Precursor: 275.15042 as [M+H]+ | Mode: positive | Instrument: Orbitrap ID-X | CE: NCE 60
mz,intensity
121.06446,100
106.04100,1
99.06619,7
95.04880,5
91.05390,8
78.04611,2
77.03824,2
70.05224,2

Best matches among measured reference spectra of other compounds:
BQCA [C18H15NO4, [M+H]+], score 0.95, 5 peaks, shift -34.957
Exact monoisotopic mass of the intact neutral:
274.1430
Provide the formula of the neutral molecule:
C14H18N4O2
What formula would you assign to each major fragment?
121.06446 C8H9O+; 99.06619 C3H7N4+; 95.04880 C6H7O+; 91.05390 C7H7+
Please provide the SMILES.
COc1ccc(CC(C)C(=O)Nc2cn(C)nn2)cc1
